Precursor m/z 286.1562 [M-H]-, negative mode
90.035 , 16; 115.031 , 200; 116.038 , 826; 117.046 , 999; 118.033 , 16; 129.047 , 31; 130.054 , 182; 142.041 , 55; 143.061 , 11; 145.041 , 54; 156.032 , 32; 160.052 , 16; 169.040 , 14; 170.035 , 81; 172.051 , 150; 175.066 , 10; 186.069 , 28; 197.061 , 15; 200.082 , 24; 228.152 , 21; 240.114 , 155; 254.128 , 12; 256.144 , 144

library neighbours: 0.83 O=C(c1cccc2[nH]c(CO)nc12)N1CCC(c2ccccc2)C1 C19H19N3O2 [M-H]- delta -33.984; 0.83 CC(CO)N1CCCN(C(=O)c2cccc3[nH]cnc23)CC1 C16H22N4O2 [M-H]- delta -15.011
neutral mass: 287.1634
candidate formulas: C16H21N3O2 (+0.3 ppm), C13H25ClF3N (+2.5 ppm), C11H21F4N3O (+4.9 ppm); 15 CHNOPSFCl formulas within 10 ppm
formula: C16H21N3O2
fragments: 117.046 C7H5N2-; 116.038 C7H4N2-; 115.031 C7H3N2-
groups: amide; alcohol; benzene ring; imidazole
smiles: CC1CCCN(C(=O)c2cccc3[nH]c(CO)nc23)CC1
instrument: Bruker timsTOF Pro 2
collision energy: 60 eV
ccs: 180.6
